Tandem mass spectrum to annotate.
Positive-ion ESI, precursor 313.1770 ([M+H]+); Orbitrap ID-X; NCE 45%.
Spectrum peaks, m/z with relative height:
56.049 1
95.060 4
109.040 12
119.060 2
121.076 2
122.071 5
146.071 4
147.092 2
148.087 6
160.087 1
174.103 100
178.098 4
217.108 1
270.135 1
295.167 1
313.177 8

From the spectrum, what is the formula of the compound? C16H20N6O. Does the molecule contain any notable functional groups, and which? amide; aniline nitrogen; pyrazole. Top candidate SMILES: CN(C(=O)c1ccnn1C)C1CN(c2cc3c(nn2)CCC3)C1.
